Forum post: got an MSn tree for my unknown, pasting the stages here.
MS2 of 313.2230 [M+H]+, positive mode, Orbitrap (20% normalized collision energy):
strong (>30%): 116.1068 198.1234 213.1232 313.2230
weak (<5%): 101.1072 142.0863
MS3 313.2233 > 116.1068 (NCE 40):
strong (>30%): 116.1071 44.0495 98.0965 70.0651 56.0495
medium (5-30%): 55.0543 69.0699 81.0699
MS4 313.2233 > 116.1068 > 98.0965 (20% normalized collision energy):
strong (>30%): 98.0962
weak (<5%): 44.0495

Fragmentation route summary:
C15H29N4O3+ -(C9H15N3O2)-> C6H14NO+ -(H2O)-> C6H12N+
1. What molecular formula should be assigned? C15H28N4O3
2. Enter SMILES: CN1CCN(C(=O)CCNC(=O)N2CCCC(CO)C2)CC1
3. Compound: 3-(hydroxymethyl)-N-[3-(4-methylpiperazin-1-yl)-3-oxopropyl]piperidine-1-carboxamide
